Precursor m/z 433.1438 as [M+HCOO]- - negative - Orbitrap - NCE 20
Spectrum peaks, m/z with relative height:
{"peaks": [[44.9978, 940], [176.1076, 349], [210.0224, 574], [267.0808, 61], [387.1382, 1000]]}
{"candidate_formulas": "C20H24N2O4S (-0.2 ppm), C12H28N4O6S2 (+1.5 ppm), C10H20ClF3N10O (-1.6 ppm), C15H31Cl2N2O3P (+1.7 ppm), C12H23ClF6N4O (-2.2 ppm); 66 CHNOPSFCl formulas within 5 ppm", "formula": "C20H24N2O4S", "precursor_ion": "C21H25N2O6S-", "fragments": "387.1382 C20H23N2O4S-; 210.0224 C9H8NO3S-; 176.1076 C11H14NO-", "smiles": "CC1CN(C(=O)NCc2ccc(S(C)(=O)=O)cc2)CC(c2ccccc2)O1"}
